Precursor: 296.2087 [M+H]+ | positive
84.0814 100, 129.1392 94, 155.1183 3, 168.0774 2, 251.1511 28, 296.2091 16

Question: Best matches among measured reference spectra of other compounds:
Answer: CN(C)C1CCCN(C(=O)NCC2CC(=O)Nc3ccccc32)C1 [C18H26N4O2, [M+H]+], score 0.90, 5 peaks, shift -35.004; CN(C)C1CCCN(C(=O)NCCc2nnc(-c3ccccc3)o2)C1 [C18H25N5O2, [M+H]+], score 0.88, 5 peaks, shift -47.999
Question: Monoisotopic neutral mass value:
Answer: 295.2008
Question: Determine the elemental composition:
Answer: C14H25N5O2
Question: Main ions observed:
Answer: 251.1511 C12H19N4O2+; 129.1392 C7H17N2+; 84.0814 C5H10N+
Question: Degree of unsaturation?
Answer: 5
Question: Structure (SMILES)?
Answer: COCCn1cc(NC(=O)N2CCCC2CN(C)C)cn1
Question: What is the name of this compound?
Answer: 2-[(dimethylamino)methyl]-N-[1-(2-methoxyethyl)-1H-pyrazol-4-yl]pyrrolidine-1-carboxamide
Question: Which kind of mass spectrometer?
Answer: Bruker timsTOF Pro 2
Question: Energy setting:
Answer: stepped 20/40/60 eV
Question: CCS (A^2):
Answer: 175.8
